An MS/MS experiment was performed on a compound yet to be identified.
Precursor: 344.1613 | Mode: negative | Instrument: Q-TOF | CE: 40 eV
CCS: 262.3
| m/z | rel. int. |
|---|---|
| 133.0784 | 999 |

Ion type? [M-H]-. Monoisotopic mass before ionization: 345.1689. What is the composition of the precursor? C18H22N3O4-. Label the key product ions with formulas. 133.0784 C8H9N2-. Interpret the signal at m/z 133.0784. C8H9N2-. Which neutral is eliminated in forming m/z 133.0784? C10H13NO4. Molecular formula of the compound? C18H23N3O4. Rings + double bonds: 9. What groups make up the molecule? carboxylic acid, amide, urea, benzene ring. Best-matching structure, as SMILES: C1CCCC(C(=O)O)(C(=O)Nc2ccc3c(c2)N(C(N)=O)CC3)CC1. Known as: 1-[(1-carbamoyl-2,3-dihydro-1H-indol-6-yl)carbamoyl]cycloheptane-1-carboxylic acid.
